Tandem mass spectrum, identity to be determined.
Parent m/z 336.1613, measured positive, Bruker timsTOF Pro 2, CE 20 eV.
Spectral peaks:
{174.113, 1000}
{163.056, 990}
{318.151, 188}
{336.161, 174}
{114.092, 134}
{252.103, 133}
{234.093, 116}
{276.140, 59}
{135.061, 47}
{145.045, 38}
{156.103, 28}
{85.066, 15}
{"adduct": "[M+H]+", "neutral_mass": "335.1533", "neutral_losses": "H2O (water) to 318.151", "formula": "C18H22FNO4", "rdbe": "8", "groups": "carboxylic acid, amide, benzene ring, aryl fluoride", "smiles": "c1c(F)cccc1C1CC1C(=O)N(CCC(=O)O)C1CCOCC1"}
